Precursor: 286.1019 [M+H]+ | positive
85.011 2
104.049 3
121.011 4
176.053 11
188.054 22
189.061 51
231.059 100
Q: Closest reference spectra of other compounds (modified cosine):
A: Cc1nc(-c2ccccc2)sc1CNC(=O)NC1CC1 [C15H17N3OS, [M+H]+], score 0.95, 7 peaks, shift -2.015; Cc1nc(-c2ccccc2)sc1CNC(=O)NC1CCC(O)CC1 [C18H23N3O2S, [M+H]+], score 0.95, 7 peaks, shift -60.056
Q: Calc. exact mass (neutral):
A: 285.0936
Q: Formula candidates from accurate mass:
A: C12H16FN3O2S (-0.4 ppm), C15H15N3OS (+3.6 ppm), C13H17FNO3P (+5.7 ppm), C10H21FNO3PS (-6.2 ppm), C12H13F2N3O3 (+7.5 ppm); 30 CHNOPSFCl formulas within 10 ppm
Q: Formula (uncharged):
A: C15H15N3OS
Q: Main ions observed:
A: 231.059 C12H11N2OS+; 189.061 C11H11NS+; 188.054 C11H10NS+; 176.053 C10H10NS+
Q: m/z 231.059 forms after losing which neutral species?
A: C3H5N
Q: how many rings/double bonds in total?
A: 10
Q: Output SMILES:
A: C#CCNC(=O)NCc1sc(-c2ccccc2)nc1C
Q: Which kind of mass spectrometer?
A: Bruker timsTOF Pro 2
Q: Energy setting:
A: 40 eV
Q: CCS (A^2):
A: 170.2
